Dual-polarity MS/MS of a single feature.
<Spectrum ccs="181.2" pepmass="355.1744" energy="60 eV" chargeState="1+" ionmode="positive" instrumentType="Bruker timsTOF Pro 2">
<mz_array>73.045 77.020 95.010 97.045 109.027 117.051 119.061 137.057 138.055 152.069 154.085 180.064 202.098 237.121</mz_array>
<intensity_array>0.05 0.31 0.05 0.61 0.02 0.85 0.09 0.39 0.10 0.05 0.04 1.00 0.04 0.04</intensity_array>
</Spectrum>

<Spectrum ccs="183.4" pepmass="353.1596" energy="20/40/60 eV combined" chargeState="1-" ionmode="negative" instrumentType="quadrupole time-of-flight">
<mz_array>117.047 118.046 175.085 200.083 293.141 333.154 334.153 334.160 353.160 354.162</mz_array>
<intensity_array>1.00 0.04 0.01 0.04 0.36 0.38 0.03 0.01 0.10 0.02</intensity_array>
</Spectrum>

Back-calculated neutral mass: 354.1671 from 355.1744 as [M+H]+, 354.1669 from 353.1596 as [M-H]-.
Question: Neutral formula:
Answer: C17H21F3N4O
Question: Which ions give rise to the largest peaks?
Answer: from the [M-H]- precursor, 333.154 C17H19F2N4O-; 293.141 C17H17N4O-; 200.083 C11H10N3O-; 118.046 C5H6F2N-
Question: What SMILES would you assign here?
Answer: O=C(NCCCn1cnc2ccccc21)N1CCCC(C(F)(F)F)C1
Question: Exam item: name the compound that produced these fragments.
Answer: N-[3-(1H-1,3-benzodiazol-1-yl)propyl]-3-(trifluoromethyl)piperidine-1-carboxamide
